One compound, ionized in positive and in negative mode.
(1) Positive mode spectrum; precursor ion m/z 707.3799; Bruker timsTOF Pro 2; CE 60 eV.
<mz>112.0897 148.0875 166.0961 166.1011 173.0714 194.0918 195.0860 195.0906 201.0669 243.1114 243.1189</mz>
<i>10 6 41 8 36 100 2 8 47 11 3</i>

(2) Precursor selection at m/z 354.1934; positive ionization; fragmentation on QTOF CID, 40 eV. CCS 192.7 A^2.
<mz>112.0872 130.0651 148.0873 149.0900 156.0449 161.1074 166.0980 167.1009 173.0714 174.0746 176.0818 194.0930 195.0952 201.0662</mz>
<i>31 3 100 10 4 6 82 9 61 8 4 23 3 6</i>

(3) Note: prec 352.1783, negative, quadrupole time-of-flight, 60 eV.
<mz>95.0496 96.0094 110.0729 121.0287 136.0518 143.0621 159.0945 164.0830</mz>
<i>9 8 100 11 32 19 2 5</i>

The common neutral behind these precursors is 353.1863 from 707.3799 as [2M+H]+, 353.1861 from 354.1934 as [M+H]+, 353.1856 from 352.1783 as [M-H]-.
Best-fit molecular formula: C19H23N5O2
Annotate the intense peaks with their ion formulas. from the [2M+H]+ precursor, 201.0669 C11H9N2O2+; 195.0906 C13H11N2+; 173.0714 C10H9N2O+; 166.0961 C8H12N3O+; 148.0875 C8H10N3+
Q: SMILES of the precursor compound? CCc1cc(NC(=O)CCc2nc(-c3ccc(C(C)C)cc3)no2)[nH]n1
Give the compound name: N-(3-ethyl-1H-pyrazol-5-yl)-3-{3-[4-(propan-2-yl)phenyl]-1,2,4-oxadiazol-5-yl}propanamide
